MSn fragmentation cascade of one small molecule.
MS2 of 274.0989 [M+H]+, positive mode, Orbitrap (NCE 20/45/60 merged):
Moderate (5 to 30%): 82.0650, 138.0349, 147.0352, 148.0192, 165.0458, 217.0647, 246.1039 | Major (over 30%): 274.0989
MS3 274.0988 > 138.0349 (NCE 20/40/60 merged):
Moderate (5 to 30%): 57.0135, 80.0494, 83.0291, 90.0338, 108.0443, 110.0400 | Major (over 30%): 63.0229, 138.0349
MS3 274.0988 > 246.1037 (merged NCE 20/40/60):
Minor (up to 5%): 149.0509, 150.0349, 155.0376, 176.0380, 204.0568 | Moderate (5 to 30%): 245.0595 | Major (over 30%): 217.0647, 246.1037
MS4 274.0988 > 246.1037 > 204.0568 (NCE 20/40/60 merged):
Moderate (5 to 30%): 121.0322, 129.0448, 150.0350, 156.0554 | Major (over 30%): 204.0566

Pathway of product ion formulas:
C14H13FN3O2+ -(CO)-> C13H13FN3O+ -(C3H6)-> C10H7FN3O+
{"formula": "C14H12FN3O2", "smiles": "[nH]1c(-c2coc(CCC)n2)nc2cccc(F)c2c1=O"}
